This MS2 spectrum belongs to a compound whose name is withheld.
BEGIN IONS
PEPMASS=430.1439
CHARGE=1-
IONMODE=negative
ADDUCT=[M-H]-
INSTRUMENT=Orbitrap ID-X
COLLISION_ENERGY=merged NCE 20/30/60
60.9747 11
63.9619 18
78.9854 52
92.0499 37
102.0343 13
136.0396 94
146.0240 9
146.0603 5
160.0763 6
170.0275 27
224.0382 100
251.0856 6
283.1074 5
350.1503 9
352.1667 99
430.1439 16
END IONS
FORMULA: C21H25N3O5S
SMILES: CC(C(=O)Nc1ccccc1C(=O)N1CCOCC1)N(c1ccccc1)S(C)(=O)=O
